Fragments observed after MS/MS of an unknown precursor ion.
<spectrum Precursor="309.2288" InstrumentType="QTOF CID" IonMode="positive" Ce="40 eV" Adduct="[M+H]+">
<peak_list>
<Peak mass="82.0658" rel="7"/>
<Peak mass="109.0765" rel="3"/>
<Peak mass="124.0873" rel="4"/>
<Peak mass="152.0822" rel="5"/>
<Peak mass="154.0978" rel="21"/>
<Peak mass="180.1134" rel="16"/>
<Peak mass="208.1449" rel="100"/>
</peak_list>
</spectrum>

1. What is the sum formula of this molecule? C16H28N4O2
2. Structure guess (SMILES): CC1CN(C2CCN(c3noc(C(C)(C)C)n3)CC2)CCO1
